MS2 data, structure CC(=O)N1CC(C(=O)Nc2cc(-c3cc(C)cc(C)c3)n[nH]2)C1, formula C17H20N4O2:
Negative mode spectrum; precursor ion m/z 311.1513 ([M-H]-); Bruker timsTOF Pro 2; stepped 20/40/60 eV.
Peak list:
311.1522(100%)[C17H19N4O2-] 198.1038(88%)[C12H12N3-] 186.1035(85%)[C11H12N3-] 240.1136(51%)[C14H14N3O-] 212.0829(37%)[C12H10N3O-] 269.1397(25%)[C15H17N4O-] 252.1135(4%)[C15H14N3O-] 196.0871(4%)[C12H10N3-] 269.1463(3%)
